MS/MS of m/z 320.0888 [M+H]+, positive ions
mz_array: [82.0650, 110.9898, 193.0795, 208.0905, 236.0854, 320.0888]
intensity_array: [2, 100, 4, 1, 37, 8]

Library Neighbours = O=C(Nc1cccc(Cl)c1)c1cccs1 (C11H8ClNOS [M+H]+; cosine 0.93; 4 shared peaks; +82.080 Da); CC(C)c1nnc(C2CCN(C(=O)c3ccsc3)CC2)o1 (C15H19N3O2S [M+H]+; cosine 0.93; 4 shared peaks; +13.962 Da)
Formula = C15H17N3OS2
Fragments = 236.0854 C11H14N3OS+; 193.0795 C10H13N2S+; 110.9898 C5H3OS+
Smiles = O=C(c1cccs1)N1CCC(c2nnc(C3CC3)s2)CC1
Instrument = Orbitrap ID-X
Collision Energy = NCE 30%
